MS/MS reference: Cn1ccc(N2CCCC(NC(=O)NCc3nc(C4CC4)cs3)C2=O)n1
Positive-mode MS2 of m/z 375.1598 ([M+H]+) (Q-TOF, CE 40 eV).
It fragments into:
97.011	0.080
98.019	0.089
98.072	0.069
138.038	1.000
150.104	0.309
177.114	0.075
221.104	0.132
250.065	0.135
